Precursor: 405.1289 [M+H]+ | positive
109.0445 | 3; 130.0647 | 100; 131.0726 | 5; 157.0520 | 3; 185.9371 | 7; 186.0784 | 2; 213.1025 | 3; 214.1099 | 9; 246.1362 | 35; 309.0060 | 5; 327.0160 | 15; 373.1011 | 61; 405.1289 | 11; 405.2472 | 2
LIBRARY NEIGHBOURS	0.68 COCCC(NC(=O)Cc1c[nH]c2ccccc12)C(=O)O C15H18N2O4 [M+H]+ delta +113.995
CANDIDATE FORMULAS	C13H18F6N6S (-0.4 ppm), C11H24N4O10S (+0.8 ppm), C13H21N6O7P (+1.7 ppm), C20H21FN2O4S (+2.5 ppm); 97 CHNOPSFCl formulas within 5 ppm
FORMULA	C20H21FN2O4S
SMILES	COCCCNC(=O)Cn1cc(S(=O)(=O)c2ccc(F)cc2)c2ccccc21
INSTRUMENT	Orbitrap ID-X
COLLISION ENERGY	stepped or merged NCE 15/20/60
